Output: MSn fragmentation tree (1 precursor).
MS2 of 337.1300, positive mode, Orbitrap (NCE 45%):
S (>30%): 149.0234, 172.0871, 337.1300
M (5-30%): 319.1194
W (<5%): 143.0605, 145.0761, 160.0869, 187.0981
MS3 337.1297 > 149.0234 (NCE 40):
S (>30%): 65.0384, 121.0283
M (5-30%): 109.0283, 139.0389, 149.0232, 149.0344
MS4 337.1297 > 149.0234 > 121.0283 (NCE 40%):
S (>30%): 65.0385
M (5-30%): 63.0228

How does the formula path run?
C18H17N4O3+ -(C10H12N4)-> C8H5O3+ -(CO)-> C7H5O2+
adduct: [M+H]+
formula: C18H16N4O3
smiles: Cn1cc(-c2ccc(CNC(=O)c3ccc4c(c3)OCO4)cn2)cn1
